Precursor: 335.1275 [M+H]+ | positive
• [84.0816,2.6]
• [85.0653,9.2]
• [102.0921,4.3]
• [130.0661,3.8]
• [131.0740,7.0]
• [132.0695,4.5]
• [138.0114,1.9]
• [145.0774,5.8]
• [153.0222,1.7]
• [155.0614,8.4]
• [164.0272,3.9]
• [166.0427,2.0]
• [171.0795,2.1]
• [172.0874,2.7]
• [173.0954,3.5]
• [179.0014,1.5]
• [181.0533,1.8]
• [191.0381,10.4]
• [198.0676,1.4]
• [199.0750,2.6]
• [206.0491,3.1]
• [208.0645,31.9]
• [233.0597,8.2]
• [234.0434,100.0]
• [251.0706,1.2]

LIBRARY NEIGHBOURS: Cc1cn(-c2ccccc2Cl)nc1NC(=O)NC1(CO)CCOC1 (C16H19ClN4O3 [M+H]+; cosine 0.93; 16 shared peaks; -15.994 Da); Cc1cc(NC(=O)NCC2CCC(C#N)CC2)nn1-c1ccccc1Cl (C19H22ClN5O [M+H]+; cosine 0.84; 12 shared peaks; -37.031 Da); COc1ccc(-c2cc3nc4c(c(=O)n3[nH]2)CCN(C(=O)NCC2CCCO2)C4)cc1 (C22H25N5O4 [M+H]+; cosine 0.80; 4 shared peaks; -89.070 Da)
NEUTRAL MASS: 334.1197
FORMULA: C16H19ClN4O2
FRAGMENTS: 234.0434 C11H9ClN3O+, 208.0645 C10H11ClN3+, 206.0491 C10H9ClN3+, 191.0381 C10H8ClN2+, 102.0921 C5H12NO+, 85.0653 C5H9O+
GROUPS: urea; benzene ring; pyrazole; aryl chloride
SMILES: Cc1cn(-c2ccccc2Cl)nc1NC(=O)NC1CCCOC1
INSTRUMENT: Bruker timsTOF Pro 2
COLLISION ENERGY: 40 eV
CCS: 180.4
